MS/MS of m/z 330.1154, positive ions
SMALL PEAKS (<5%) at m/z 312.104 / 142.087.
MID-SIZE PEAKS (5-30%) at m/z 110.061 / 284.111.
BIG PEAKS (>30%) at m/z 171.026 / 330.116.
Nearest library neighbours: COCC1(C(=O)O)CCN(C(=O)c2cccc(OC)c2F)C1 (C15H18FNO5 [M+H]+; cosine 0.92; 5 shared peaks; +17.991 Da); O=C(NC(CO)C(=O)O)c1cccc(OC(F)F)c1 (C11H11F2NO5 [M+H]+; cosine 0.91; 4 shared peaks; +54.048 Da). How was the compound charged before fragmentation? [M+H]+. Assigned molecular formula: C15H17F2NO5. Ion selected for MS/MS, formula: C15H18F2NO5+. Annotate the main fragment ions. 312.104 C15H16F2NO4+; 284.111 C14H16F2NO3+; 171.026 C8H5F2O2+. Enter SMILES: COCC1(C(=O)O)CCN(C(=O)c2c(F)ccc(F)c2OC)C1. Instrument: Bruker timsTOF Pro 2. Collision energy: 20 eV. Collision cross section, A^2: 167.1.
